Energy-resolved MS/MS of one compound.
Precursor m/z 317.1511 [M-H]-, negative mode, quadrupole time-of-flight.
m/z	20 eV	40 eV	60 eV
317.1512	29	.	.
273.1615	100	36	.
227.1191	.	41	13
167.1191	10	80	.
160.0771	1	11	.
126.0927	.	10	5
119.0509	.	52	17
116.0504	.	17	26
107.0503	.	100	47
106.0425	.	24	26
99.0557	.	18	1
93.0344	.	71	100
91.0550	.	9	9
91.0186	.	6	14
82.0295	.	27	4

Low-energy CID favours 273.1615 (C16H21N2O2-), whereas high-energy CID favours 93.0344 (C6H5O-).
1. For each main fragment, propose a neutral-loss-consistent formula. 273.1615 C16H21N2O2-; 227.1191 C14H15N2O-; 167.1191 C9H15N2O-; 160.0771 C10H10NO-; 126.0927 C7H12NO-; 119.0509 C8H7O-; 116.0504 C8H6N-; 107.0503 C7H7O-
2. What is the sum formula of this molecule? C17H22N2O4
3. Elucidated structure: O=C(O)c1cccc2c1OCCN(CC(=O)N1CCCCC1)C2
4. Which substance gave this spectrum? 4-[2-oxo-2-(piperidin-1-yl)ethyl]-2,3,4,5-tetrahydro-1,4-benzoxazepine-9-carboxylic acid
